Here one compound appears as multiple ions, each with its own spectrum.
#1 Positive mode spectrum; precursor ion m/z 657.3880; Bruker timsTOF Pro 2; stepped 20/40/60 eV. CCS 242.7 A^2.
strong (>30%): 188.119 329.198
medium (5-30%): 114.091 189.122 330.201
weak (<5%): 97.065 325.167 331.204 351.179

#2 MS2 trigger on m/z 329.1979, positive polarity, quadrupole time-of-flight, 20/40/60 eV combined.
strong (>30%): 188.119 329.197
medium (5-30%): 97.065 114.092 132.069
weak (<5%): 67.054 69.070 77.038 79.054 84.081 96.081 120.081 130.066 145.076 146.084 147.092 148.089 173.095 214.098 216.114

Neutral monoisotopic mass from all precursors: 328.1904 from 657.3880 as [2M+H]+, 328.1906 from 329.1979 as [M+H]+.
Elemental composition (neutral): C18H24N4O2
Annotate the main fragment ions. from the [2M+H]+ precursor, 329.198 C18H25N4O2+, 188.119 C11H14N3+, 114.091 C6H12NO+, 97.065 C6H9O+
Structure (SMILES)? Cc1cc(C)n(-c2cccc(NC(=O)C(N)C3CCOCC3)c2)n1
